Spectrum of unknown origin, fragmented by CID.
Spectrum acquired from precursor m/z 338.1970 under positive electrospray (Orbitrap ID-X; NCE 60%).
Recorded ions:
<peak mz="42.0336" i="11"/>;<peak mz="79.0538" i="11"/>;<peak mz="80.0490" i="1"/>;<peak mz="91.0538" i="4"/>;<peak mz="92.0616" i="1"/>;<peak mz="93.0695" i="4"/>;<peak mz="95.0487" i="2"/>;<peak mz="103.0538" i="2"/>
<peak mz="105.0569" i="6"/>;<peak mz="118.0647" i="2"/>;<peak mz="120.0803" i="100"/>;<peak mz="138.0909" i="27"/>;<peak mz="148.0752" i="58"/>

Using [M+H]+, the arithmetic 338.1970 - 1.0073 gives 337.1897 Da for M.
Accurate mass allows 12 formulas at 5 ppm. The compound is C19H23N5O (-1.6 ppm, 11 rings plus double bonds).
Fragment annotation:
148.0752 C9H10NO+, loss of C10H14N4
120.0803 C8H10N+, loss of C11H14N4O
105.0569 C7H7N+, loss of C12H17N4O
91.0538 C7H7+, loss of C12H17N5O
79.0538 C6H7+, loss of C13H17N5O
42.0336 C2H4N+, loss of C17H20N4O
Here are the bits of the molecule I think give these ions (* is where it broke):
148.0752 *C(=O)c1cccc(N(C)C)c1
120.0803 *c1cccc(N(C)C)c1
79.0538 *c1cccc(*)c1
Hence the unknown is CN(C)c1cccc(C(=O)N2CC3CN(c4ncccn4)CC3C2)c1, corresponding to C19H23N5O.
